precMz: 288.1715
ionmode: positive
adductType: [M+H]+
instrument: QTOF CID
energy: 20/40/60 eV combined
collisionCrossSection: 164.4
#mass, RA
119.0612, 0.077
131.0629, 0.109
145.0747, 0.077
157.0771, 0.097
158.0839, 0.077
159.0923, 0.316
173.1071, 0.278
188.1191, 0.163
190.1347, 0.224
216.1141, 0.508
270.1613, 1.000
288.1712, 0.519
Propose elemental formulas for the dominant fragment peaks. 270.1613 C16H20N3O+; 216.1141 C12H14N3O+; 190.1347 C11H16N3+; 173.1071 C11H13N2+; 159.0923 C10H11N2+. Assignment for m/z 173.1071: C11H13N2+. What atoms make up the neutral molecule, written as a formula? C16H21N3O2. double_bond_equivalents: 8. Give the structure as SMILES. N12CCCC1CN(C(=O)C(O)C1CC1)Cc1ncccc12. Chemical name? 2-cyclopropyl-2-hydroxy-1-[(6S)-2,8,11-triazatricyclo[8.4.0.0,2,6]tetradeca-1(14),10,12-trien-8-yl]ethan-1-one.
